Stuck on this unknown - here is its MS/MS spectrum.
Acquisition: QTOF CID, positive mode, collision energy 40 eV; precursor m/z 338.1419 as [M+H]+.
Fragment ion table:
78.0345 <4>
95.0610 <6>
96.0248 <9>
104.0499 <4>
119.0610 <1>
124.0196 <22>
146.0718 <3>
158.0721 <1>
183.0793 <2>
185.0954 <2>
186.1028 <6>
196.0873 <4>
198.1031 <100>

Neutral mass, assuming [M+H]+: 338.1419 - 1.0073 = 337.1346 Da.
50 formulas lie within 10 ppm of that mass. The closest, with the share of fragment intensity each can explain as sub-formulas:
C15H17F2N5O2 -1.2 ppm, 100%
C18H16FN5O +2.2 ppm, 100%
C16H21FN3O2P -2.7 ppm, 100%
C13H19N7O2S +7.5 ppm, 100%
Spectrum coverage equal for C18H16FN5O and C15H17F2N5O2. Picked C18H16FN5O, +2.2 ppm, RDBE 13.
Taking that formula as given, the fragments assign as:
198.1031 C12H12N3+, loss of C6H5FN2O
196.0873 C12H10N3+, loss of C6H7FN2O
186.1028 C11H12N3+, loss of C7H5FN2O
124.0196 C6H3FNO+, loss of C12H14N4
96.0248 C5H3FN+, loss of C13H14N4O
Matched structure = 3-fluoro-5-[2-(3-phenyl-1H-1,2,4-triazol-5-yl)pyrrolidine-1-carbonyl]pyridine, C18H16FN5O, O=C(c1cncc(F)c1)N1CCCC1c1nc(-c2ccccc2)n[nH]1
Remember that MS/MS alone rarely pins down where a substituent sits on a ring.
